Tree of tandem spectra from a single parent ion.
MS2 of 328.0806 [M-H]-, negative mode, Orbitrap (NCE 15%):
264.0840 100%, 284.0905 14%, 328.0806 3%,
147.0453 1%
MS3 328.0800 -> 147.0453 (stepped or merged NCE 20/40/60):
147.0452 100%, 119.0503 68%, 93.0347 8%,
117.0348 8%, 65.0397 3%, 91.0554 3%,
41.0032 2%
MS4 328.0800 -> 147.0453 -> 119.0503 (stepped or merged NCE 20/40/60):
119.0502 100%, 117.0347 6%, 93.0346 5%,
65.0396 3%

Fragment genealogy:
C15H13F3NO4- -(C6H6F3NO2)-> C9H7O2- -(CO)-> C8H7O-
- Elemental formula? C15H14F3NO4
- Tentative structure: O=C(C1COc2ccccc21)N1CCC(C(=O)O)(C(F)(F)F)C1
